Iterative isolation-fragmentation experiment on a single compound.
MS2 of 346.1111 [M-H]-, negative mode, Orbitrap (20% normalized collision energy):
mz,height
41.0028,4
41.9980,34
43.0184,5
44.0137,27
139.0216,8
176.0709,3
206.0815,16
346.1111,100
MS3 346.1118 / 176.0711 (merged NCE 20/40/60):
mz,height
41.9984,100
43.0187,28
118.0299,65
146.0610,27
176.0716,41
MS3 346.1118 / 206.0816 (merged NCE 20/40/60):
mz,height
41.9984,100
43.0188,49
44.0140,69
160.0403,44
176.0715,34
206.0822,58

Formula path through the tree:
C18H20NO4S-, minus C8H10O2S gives C10H10NO2-
C18H20NO4S-, minus C7H8OS gives C11H12NO3-
Give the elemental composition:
C18H21NO4S
Structure, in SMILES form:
COc1ccc(C(CCO)NC(=O)c2cc3c(s2)CCOC3)cc1
Name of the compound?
N-[3-hydroxy-1-(4-methoxyphenyl)propyl]-4H,6H,7H-thieno[3,2-c]pyran-2-carboxamide
